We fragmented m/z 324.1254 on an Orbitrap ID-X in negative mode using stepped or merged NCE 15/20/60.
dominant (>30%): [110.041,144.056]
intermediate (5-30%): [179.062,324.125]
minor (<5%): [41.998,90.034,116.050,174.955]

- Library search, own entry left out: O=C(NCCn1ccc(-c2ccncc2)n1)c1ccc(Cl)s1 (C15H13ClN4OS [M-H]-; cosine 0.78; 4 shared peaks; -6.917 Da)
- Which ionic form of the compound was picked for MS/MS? [M-H]-
- Determine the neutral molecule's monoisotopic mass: 325.1339
- Which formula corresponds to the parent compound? C17H16FN5O
- MS2 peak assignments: 144.056 C8H6N3-, 110.041 C6H5FN-, 41.998 CNO-
- Structure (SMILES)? O=C(NCCn1ccc(-c2ccccn2)n1)Nc1ccc(F)cc1
